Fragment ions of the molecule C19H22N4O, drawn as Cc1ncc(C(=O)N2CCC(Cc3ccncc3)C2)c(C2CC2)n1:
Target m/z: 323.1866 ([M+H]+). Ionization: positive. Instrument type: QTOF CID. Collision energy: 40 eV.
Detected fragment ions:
strong (>30%): 161.072 [C9H9N2O+] 163.087 [C9H11N2O+]
medium (5-30%): 92.050 [C6H6N+] 94.065 [C6H8N+] 106.066 [C7H8N+] 120.045 122.061 133.077 [C8H9N2+] 145.077 [C9H9N2+] 146.097 [C10H12N+] 161.108 [C10H13N2+] 163.124 [C10H15N2+]
weak (<5%): 118.065 [C8H8N+] 121.077 [C7H9N2+] 130.066 [C9H8N+] 132.081 [C9H10N+] 134.097 [C9H12N+] 135.092 [C8H11N2+] 144.081 [C10H10N+] 323.187 [C19H23N4O+]
Ion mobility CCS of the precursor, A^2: 179.4
